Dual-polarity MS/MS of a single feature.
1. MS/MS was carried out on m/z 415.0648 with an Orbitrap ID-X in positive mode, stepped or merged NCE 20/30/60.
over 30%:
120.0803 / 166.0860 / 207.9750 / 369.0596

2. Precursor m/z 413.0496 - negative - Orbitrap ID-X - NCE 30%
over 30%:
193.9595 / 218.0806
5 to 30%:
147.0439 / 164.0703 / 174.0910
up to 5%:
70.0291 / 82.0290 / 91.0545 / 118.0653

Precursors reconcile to 414.0575 from 415.0648 as [M+H]+, 414.0569 from 413.0496 as [M-H]-.
Formula	C20H19BrN2O3
Fragments	from the [M-H]- precursor, 218.0806 C12H12NO3-; 193.9595 C8H5BrN-; 174.0910 C11H12NO-; 164.0703 C9H10NO2-; 147.0439 C9H7O2-
Smiles	O=C(CCn1ccc2cc(Br)ccc21)NC(Cc1ccccc1)C(=O)O
